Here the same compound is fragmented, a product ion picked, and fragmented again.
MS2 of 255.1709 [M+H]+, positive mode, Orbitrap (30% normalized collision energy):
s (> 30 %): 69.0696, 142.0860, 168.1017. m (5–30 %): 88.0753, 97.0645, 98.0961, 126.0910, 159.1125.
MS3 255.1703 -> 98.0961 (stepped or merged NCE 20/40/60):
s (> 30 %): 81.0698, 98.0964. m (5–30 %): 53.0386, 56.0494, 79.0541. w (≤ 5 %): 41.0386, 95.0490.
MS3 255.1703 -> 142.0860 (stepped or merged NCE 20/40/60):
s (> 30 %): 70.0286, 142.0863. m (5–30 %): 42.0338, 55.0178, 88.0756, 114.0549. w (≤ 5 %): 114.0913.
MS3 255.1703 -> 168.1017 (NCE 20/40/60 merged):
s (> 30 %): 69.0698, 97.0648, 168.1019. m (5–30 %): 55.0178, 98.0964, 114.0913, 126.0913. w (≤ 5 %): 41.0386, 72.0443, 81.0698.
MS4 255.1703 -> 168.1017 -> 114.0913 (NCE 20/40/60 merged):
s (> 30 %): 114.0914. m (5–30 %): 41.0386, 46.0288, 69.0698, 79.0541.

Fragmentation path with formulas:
C13H23N2O3+ -(C7H11NO3)-> C6H12N+
C13H23N2O3+ -(C6H11NO)-> C7H12NO2+
C13H23N2O3+ -(C4H9NO)-> C9H14NO2+ -(C3H2O)-> C6H12NO+
FORMULA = C13H22N2O3
SMILES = O=C(NCCC(=O)N1CCOCC1)C1CCCC1
